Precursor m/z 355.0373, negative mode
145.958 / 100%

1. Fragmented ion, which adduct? [M-H]-
2. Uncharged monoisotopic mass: 356.0443
3. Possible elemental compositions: C14H14Cl2N4O3 (+0.8 ppm), C10H14F2N4O4S2 (+6.0 ppm), C9H20Cl2FN2O5P (-7.1 ppm), C17H9F5O3 (-7.3 ppm), C8H12F4N2O9 (-9.3 ppm); 159 CHNOPSFCl formulas within 10 ppm
4. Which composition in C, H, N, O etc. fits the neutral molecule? C14H14Cl2N4O3
5. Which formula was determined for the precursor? C14H13Cl2N4O3-
6. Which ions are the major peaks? 145.958 C5H2Cl2N-
7. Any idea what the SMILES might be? Cc1noc(C2OCCC2CNC(=O)c2c(Cl)cncc2Cl)n1
8. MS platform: Bruker timsTOF Pro 2
9. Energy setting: stepped 20/40/60 eV
10. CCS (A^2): 200.3
